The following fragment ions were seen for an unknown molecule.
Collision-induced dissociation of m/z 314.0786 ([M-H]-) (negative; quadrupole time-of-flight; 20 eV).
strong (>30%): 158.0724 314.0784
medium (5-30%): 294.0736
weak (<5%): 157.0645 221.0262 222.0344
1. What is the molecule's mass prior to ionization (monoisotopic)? 315.0853
2. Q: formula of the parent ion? C13H14F2N3O2S-
3. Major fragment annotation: 294.0736 C13H13FN3O2S-, 222.0344 C9H8N3O2S-, 158.0724 C9H8N3-
4. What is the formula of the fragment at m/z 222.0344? C9H8N3O2S-
5. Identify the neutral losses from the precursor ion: FH (hydrogen fluoride) to 294.0736
6. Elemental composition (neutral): C13H15F2N3O2S
7. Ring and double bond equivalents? 7
8. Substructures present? aniline nitrogen, sulfonamide, benzene ring, imidazole
9. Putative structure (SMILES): CC(F)(F)CCS(=O)(=O)Nc1cccc(-n2ccnc2)c1
